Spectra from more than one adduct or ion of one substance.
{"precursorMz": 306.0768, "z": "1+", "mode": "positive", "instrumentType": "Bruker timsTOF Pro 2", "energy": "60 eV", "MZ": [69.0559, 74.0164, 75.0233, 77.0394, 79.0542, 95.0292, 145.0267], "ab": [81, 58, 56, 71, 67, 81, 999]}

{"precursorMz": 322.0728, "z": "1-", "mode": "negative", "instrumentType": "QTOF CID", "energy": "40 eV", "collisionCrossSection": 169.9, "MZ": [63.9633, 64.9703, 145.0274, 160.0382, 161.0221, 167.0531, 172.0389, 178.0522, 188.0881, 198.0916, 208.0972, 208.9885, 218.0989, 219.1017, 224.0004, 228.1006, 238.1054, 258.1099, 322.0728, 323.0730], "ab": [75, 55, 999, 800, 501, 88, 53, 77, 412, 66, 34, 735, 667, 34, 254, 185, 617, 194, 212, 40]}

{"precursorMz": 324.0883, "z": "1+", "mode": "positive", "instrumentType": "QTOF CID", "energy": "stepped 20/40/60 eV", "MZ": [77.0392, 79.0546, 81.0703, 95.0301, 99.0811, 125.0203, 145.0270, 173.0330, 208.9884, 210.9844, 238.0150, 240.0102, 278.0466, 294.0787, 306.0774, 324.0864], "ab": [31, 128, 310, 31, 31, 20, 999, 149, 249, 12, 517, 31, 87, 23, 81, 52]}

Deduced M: 323.0801 from 306.0768 as [M+H-H2O]+; 323.0801 from 322.0728 as [M-H]-; 323.0810 from 324.0883 as [M+H]+.
1. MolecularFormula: C13H16F3NO3S
2. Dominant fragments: from the [M+H-H2O]+ precursor, 145.0267 C7H4F3+; 79.0542 C6H7+; 75.0233 C6H3+; 69.0559 C4H7N+
3. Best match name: N-[2-(oxolan-2-yl)ethyl]-4-(trifluoromethyl)benzene-1-sulfonamide
4. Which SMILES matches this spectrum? O=S(=O)(NCCC1CCCO1)c1ccc(C(F)(F)F)cc1
